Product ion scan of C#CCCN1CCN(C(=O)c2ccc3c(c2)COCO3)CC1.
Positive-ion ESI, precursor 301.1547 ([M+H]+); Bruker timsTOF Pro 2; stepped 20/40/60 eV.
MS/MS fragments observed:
strong (>30%): 163.040 [C9H7O3+] 133.029 [C8H5O2+]
medium (5-30%): 301.155 [C17H21N2O3+] 105.034 [C7H5O+] 77.039 [C6H5+]
Collision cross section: 176.3
